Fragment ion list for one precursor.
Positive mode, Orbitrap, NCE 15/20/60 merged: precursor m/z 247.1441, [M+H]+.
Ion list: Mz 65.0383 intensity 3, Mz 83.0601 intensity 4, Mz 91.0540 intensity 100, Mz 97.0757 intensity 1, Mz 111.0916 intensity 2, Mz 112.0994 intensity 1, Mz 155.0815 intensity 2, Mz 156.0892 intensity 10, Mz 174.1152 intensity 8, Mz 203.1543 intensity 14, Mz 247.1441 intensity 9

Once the [M+H]+ adduct is accounted for, M = 247.1441 - 1.0073 = 246.1368 Da.
Formula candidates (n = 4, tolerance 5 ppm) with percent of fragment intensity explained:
C14H18N2O2 0.0 ppm, 100%
C7H18N8S -2.8 ppm, 76%
C9H19ClN6 +3.5 ppm, 8%
C11H19FN2O3 -4.7 ppm, 16%
m/z 203.1543 is explained by C14H18N2O2 as C13H19N2+; no subformula of C7H18N8S matches it.
Top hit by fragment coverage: C14H18N2O2 [0.0 ppm, RDBE 7]
Fragment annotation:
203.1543 C13H19N2+, loss of carbon dioxide (CO2)
174.1152 C11H14N2+, loss of C3H5O2
156.0892 C7H12N2O2+, loss of C7H7
91.0540 C7H7+, loss of C7H12N2O2; benzyl/tropylium
83.0601 C4H7N2+, loss of C10H12O2
Substructures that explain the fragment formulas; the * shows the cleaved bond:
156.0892 *OC(=O)N1CCNCC12CC2
91.0540 *Cc1ccccc1
Pretty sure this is O=C(OCc1ccccc1)N1CCNCC12CC2 - formula checks out as C14H18N2O2.
